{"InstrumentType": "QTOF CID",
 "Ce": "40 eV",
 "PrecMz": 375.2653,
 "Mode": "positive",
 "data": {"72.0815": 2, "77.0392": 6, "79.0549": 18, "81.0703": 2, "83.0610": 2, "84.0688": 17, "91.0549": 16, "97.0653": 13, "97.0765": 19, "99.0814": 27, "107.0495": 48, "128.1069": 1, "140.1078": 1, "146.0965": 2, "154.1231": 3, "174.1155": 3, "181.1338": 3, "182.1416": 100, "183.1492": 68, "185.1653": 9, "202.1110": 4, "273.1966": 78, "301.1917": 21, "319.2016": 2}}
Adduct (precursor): [M+H]+. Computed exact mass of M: 374.2569. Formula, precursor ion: C22H35N2O3+. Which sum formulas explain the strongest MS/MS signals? 301.1917 C18H25N2O2+; 273.1966 C17H25N2O+; 183.1492 C10H19N2O+; 182.1416 C10H18N2O+; 107.0495 C7H7O+; 99.0814 C6H11O+; 97.0765 C5H9N2+; 79.0549 C6H7+. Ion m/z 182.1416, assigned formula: C10H18N2O+. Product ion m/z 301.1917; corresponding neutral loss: C4H10O. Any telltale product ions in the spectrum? 91.0549 = benzyl/tropylium. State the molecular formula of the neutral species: C22H34N2O3. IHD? 7. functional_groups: amide, tertiary amine, benzene ring, piperazine. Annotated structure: c1cccc(C(OC(C)(C)C)C(=O)N2CCN(CC3CCOCC3)CC2)c1.
